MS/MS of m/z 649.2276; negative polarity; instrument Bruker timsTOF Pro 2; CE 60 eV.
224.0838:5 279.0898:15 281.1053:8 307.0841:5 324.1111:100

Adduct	[2M-H]-
Formula	C16H15N5O3
Fragments	324.1111 C16H14N5O3-; 307.0841 C16H11N4O3-; 281.1053 C15H13N4O2-; 279.0898 C15H11N4O2-; 224.0838 C13H10N3O-
Rdbe	12
Smiles	Cn1c(=O)[nH]c2ncc(-c3cccc(C(=O)NCC(N)=O)c3)cc21
